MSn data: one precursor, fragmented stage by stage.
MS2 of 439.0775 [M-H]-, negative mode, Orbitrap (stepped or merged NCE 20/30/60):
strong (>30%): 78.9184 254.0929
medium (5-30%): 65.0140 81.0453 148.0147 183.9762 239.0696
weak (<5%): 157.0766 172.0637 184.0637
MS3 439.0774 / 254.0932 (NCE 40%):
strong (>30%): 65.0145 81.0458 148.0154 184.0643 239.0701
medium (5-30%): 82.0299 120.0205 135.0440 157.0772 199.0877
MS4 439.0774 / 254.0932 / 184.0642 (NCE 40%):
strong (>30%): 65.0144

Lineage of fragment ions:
C21H20BrN4O2-, minus C7H8BrN gives C14H12N3O2-, minus C3H4NO gives C11H8N2O-
- Formula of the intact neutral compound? C21H21BrN4O2
- SMILES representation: c1cc(NC(=O)CN(C)C(=O)c2cc(Cc3ccccc3)[nH]n2)c(C)cc1Br
